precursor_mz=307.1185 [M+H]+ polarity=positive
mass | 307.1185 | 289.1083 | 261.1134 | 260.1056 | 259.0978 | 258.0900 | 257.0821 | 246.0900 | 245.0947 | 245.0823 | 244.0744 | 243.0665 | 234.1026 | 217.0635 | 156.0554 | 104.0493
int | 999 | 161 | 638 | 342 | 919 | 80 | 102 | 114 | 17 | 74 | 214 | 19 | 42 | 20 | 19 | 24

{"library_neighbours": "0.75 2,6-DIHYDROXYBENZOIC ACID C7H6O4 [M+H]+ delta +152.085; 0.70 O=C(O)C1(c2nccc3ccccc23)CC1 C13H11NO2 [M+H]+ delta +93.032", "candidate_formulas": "C17H14N4O2 (-1.5 ppm), C8H16FN8O2P (-1.8 ppm), C11H19ClF4N2O (-3.2 ppm); 24 CHNOPSFCl formulas within 5 ppm", "formula": "C17H14N4O2", "fragments": "261.1134 C16H13N4+; 260.1056 C16H12N4+; 259.0978 C16H11N4+", "smiles": "Cc1ccc(C(=O)O)cc1Nc1nccc(-c2cccnc2)n1", "instrument": "Orbitrap ID-X, MSn scans merged into one pseudo-MS2", "collision_energy": "merged NCE 20/40/45/60"}
